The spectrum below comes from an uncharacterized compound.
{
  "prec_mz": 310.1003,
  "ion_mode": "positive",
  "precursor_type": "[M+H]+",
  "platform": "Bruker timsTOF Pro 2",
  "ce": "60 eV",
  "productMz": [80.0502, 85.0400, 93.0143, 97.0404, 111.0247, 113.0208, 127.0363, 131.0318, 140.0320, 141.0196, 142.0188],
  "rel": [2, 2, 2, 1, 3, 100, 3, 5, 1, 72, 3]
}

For [M+H]+ the neutral molecule weighs 310.1003 - 1.0073 = 309.0930.
formula_candidates=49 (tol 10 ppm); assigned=C14H13F2N3O3; error=+1.7 ppm; rdbe=9
Going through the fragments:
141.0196 C9H3NO+, loss of C5H11F2N2O2
113.0208 C6H3F2+, loss of C8H11N3O3
Fragmentation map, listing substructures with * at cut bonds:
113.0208 *c1ccc(F)c(F)c1
What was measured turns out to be O=C(NC1COCC1Oc1cn[nH]c1)c1ccc(F)c(F)c1, i.e. C14H13F2N3O3.
